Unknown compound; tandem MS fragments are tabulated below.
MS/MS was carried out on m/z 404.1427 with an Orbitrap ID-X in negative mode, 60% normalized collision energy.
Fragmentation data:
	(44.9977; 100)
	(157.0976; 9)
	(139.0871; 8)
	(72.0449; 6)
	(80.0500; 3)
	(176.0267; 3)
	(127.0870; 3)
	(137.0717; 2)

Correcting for [M+HCOO]-, the parent compound comes out at 404.1427 - 44.9982 = 359.1445 Da.
Formula: C16H20F3N3O3, -3.3 ppm, RDBE 7 (one of 38 candidates at 5 ppm).
Fragment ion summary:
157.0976 C7H13N2O2-, loss of C10H8F3NO3
139.0871 C7H11N2O-, loss of C10H10F3NO4
72.0449 C3H6NO-, loss of C14H15F3N2O4
In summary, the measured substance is C(F)(F)(F)c1cccc(CNC(=O)N2CC(O)C(CC(=O)NC)C2)c1, of composition C16H20F3N3O3.
Closely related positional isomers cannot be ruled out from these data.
